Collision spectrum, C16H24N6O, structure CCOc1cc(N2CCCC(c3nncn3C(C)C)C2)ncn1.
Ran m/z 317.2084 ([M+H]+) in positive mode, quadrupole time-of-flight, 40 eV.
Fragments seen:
108.0563 25
109.0765 29
112.0512 48
122.0720 87
124.0877 41
136.0877 999
151.0986 199
153.1144 75
164.1192 145
177.1142 452
203.0935 287
205.1457 35
206.1295 33
220.1204 41
245.1158 32
247.1310 686
275.1622 331
317.2091 25
